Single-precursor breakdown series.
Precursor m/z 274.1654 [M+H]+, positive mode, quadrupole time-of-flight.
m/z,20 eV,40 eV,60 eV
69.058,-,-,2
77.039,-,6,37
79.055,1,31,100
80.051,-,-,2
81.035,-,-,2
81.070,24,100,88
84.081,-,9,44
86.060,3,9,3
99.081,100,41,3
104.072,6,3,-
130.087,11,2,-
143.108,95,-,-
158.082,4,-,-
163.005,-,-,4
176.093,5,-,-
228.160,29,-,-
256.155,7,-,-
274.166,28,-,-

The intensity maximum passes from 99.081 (C6H11O+) at low energy to 79.055 (C6H7+) at high energy.
Question: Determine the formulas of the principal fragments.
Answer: 228.160 C12H22NO3+, 143.108 C8H15O2+, 130.087 C6H12NO2+, 99.081 C6H11O+, 84.081 C5H10N+, 81.070 C6H9+, 79.055 C6H7+, 77.039 C6H5+
Question: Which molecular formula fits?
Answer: C13H23NO5
Question: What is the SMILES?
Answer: CC(OCC1CCCCO1)C(=O)NC(C)(C)C(=O)O
Question: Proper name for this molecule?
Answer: 2-methyl-2-{2-[(oxan-2-yl)methoxy]propanamido}propanoic acid
